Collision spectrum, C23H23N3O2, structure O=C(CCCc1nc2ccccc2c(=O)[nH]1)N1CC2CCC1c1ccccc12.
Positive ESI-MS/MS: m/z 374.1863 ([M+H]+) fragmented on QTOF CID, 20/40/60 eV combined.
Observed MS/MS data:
ABUNDANT: 187.0875 [C11H11N2O+], 215.0825 [C12H11N2O2+], 374.1873 [C23H24N3O2+]. LESS ABUNDANT: 128.0631 [C10H8+], 143.0865 [C11H11+], 160.1129 [C11H14N+], 173.0718 [C10H9N2O+]. LOW ABUNDANCE: 161.0718 [C9H9N2O+].
